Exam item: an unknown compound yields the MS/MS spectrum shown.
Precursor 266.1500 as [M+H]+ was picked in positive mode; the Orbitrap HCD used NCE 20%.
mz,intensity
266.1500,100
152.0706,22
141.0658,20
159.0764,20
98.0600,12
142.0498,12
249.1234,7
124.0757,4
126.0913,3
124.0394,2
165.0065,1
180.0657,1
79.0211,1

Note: [M+H]+ assumed; M = 266.1500 - 1.0073 = 265.1427 Da.
5 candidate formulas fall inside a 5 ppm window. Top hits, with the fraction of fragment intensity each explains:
C13H19N3O3 +0.3 ppm, 98%
C11H21F2N3S +1.1 ppm, 38%
C10H20FN3O4 -4.0 ppm, 33%
C7H20N7O2P +4.2 ppm, 58%
Fragment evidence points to C13H19N3O3; deviation +0.3 ppm, 6 rings plus double bonds.
Working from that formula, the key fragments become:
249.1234 C13H17N2O3+, loss of ammonia (H3N)
152.0706 C8H10NO2+, loss of C5H10N2O
141.0658 C6H9N2O2+, loss of C7H11NO
124.0757 C7H10NO+, loss of C6H10N2O2
98.0600 C5H8NO+, loss of C8H12N2O2
Record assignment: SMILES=Cc1nc(C(C)C)oc1C(=O)N1CCC(C(N)=O)C1; formula=C13H19N3O3
